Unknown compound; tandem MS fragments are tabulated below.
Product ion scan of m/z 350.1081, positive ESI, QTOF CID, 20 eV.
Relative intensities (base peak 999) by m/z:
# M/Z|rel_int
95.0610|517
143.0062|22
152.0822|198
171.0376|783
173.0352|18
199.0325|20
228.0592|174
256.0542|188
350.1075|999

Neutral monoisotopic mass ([M+H]+): 350.1081 - 1.0073 = 349.1008 Da
Neutral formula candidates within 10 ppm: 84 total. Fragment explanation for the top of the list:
C12H14F3N5O4 +3.0 ppm, 100%
C14H15N5O6 -4.0 ppm, 100%
C17H17ClFN3O2 +4.3 ppm, 100%
C17H17ClFN3O2 and C14H15N5O6 explain the fragments about equally well. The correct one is C17H17ClFN3O2 (+4.3 ppm, RDBE 10).
Breaking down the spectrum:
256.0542 C12H12ClFNO2+, loss of C5H6N2
228.0592 C11H12ClFNO+, loss of C6H6N2O
171.0376 C9H9ClF+, loss of C8H9N3O2
152.0822 C7H10N3O+, loss of C10H8ClFO
Answer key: 2-(4-chloro-2-fluorophenyl)-2-methyl-N-{[(pyridin-3-yl)carbamoyl]methyl}propanamide (C17H17ClFN3O2); SMILES CC(C)(C(=O)NCC(=O)Nc1cccnc1)c1ccc(Cl)cc1F
